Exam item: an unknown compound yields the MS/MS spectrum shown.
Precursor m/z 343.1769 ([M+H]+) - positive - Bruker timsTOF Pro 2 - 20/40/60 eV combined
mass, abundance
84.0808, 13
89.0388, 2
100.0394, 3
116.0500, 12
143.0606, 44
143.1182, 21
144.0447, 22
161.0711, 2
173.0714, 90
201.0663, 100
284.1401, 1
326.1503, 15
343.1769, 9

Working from [M+H]+: M = 343.1769 - 1.0073 = 342.1696 Da.
Formula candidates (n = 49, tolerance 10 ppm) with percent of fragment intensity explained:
C9H24FN8O3P +0.9 ppm, 78%
C18H22N4O3 +1.3 ppm, 100%
C9H27N8O2PS -5.6 ppm, 73%
Formula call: C18H22N4O3 | +1.3 ppm | RDBE 10
Can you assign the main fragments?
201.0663 C11H9N2O2+, loss of C7H14N2O
173.0714 C10H9N2O+, loss of C8H14N2O2
144.0447 C9H6NO+, loss of C9H17N3O2
143.1182 C7H15N2O+, loss of C11H8N2O2
143.0606 C9H7N2+, loss of C9H16N2O3
Assigned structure Cc1cccc2c(=O)n(CC(=O)N3CCCCC3CC(N)=O)cnc12; molecular formula C18H22N4O3.
